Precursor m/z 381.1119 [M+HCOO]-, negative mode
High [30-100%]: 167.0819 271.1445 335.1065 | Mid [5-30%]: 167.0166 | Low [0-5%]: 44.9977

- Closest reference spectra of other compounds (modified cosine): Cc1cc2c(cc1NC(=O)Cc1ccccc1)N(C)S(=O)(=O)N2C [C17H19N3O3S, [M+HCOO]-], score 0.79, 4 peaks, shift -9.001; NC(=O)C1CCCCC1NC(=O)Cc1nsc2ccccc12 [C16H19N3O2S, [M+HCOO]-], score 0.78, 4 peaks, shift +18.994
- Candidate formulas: C17H21FN2S2 (+2.0 ppm), C16H20N2O4S (-2.0 ppm), C11H23F3N2O2S2 (-4.8 ppm); 42 CHNOPSFCl formulas within 5 ppm
- Based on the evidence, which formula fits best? C16H20N2O4S
- SMILES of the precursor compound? CNC(=O)C1(NC(=O)C2Cc3ccccc3S2(=O)=O)CCCC1
- Which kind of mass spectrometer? Orbitrap ID-X
- Energy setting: NCE 20
